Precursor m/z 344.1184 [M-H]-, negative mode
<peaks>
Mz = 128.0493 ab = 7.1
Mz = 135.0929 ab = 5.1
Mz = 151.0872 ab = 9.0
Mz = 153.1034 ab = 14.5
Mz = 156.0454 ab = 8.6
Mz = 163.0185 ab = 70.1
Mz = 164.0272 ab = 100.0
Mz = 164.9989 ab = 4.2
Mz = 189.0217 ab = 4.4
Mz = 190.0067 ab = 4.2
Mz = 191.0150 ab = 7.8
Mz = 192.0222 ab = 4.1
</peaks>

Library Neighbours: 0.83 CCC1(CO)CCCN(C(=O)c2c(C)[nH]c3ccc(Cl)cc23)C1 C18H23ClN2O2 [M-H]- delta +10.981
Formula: C18H20ClN3O2
Fragments: 164.0272 C9H7ClN-; 153.1034 C8H13N2O-; 151.0872 C8H11N2O-
Smiles: Cc1[nH]c2ccc(Cl)cc2c1C(=O)N1CC(=O)NC2CCCCC21
Instrument: Bruker timsTOF Pro 2
Collision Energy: 60 eV
Ccs: 178.7
